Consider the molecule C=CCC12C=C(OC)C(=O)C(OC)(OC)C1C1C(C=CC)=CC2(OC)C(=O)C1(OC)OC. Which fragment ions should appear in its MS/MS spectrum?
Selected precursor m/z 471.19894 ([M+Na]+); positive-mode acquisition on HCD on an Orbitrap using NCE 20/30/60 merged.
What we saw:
#m/z|I(rel)|Ion
247.09412|100|C12H16NaO4+
216.07586|45|C11H13NaO3+
217.08365|39|C11H14NaO3+
176.04439|22|C8H9NaO3+
187.07303|5|C10H12NaO2+
186.06504|4|C10H11NaO2+
215.06803|4|C11H12NaO3+
471.19708|4|C24H32NaO8+
201.05171|3|C10H10NaO3+
393.07669|2|
